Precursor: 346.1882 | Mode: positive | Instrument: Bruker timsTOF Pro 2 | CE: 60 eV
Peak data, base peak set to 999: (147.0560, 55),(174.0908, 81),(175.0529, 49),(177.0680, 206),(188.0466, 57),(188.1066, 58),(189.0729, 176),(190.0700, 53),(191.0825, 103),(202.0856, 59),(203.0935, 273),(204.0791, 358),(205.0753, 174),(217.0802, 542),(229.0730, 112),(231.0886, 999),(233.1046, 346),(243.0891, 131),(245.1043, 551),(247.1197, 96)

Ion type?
[M+H]+
Which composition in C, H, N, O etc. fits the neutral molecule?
C17H23N5O3
Functional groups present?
lactam, methoxy, benzene ring, piperazine, pyrimidine
Enter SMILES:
COc1cc2nc(N3CCN(C(C)C)C(=O)C3)nc(N)c2cc1OC
